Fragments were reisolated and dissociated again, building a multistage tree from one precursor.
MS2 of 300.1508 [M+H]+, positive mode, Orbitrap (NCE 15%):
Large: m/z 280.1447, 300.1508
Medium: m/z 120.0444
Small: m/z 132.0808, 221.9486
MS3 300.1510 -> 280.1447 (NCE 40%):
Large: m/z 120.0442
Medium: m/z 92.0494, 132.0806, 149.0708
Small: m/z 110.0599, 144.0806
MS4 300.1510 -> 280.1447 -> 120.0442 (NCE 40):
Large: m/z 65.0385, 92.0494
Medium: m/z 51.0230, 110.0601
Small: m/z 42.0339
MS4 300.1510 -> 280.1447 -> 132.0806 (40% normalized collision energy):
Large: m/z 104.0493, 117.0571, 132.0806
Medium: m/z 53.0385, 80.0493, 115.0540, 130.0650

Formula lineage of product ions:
C17H19FN3O+ -(FH)-> C17H18N3O+ -(C10H12N2)-> C7H6NO+
C17H19FN3O+ -(FH)-> C17H18N3O+ -(C8H8N2O)-> C9H10N+
formula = C17H18FN3O
smiles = c1ccc(C2(F)CCN(C(=O)c3ccc(C)nc3)CC2)cn1
